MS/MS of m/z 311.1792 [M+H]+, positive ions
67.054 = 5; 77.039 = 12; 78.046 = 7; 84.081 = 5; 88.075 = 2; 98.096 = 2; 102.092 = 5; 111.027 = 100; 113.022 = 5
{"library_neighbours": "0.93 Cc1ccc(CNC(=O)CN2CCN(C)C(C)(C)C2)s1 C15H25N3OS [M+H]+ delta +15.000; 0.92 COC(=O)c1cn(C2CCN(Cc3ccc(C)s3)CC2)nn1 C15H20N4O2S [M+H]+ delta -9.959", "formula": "C16H26N2O2S", "precursor_ion": "C16H27N2O2S+", "fragments": "111.027 C6H7S+; 102.092 C5H12NO+; 84.081 C5H10N+; 78.046 C6H6+; 67.054 C5H7+", "smiles": "Cc1ccc(CCC(=O)N2CC(C)N(CCO)C(C)C2)s1", "name": "1-[(3R,5S)-4-(2-hydroxyethyl)-3,5-dimethylpiperazin-1-yl]-3-(5-methylthiophen-2-yl)propan-1-one", "instrument": "Bruker timsTOF Pro 2", "collision_energy": "60 eV", "ccs": "168.5"}
